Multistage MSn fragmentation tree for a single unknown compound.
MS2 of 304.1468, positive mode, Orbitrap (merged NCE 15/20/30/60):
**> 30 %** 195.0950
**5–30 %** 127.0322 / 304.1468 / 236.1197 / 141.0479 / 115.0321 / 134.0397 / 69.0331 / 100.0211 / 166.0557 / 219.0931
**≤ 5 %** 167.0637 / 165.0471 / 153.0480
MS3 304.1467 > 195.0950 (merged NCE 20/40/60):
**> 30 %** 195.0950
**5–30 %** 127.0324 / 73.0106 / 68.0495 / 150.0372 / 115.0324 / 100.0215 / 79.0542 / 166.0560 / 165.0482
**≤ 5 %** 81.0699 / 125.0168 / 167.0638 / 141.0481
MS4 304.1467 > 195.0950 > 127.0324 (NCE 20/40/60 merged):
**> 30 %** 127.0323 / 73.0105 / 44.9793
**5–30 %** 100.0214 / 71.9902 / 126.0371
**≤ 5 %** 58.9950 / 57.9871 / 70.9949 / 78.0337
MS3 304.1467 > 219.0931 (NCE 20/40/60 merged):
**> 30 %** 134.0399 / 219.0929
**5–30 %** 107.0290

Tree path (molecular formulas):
C16H22N3OS+ -(C6H7NO)-> C10H15N2S+ -(C5H8)-> C5H7N2S+
{"adduct": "[M+H]+", "formula": "C16H21N3OS", "smiles": "Cc1cnc(N2CCC(COc3ncccc3C)CC2)s1"}
